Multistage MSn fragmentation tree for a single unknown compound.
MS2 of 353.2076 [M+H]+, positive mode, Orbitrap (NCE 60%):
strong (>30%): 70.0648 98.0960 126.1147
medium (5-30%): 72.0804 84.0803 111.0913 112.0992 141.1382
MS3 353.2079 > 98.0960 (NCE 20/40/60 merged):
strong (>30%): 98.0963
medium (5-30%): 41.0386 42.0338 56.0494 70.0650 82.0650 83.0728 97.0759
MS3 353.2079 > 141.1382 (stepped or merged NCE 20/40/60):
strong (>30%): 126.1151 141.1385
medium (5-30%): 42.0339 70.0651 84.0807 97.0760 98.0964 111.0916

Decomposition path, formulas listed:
C19H25N6O+ -(C13H13N5O)-> C6H12N+
C19H25N6O+ -(C11H8N4O)-> C8H17N2+
Proposed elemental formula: C19H24N6O. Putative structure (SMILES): CC1CN(Cc2nc3c(cnn3-c3ccccc3)c(=O)[nH]2)CCN1CC.
